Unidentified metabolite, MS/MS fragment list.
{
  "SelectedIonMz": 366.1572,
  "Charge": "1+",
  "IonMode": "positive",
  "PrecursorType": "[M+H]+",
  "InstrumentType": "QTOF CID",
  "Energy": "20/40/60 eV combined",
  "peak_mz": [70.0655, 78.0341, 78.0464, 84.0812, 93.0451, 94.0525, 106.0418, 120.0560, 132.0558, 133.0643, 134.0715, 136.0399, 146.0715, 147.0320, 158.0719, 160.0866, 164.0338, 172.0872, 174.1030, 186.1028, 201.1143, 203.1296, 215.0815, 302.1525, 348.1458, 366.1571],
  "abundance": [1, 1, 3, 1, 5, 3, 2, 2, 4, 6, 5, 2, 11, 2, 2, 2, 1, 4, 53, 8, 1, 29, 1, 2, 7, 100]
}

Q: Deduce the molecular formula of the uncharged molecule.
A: C19H19N5O3
Q: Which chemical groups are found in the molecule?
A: amide, nitro, benzene ring, pyridine, piperidine
Q: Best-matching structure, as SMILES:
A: O=[N+]([O-])c1ccc(CC(=O)N2CCCC(c3nnc4ccccn34)C2)cc1
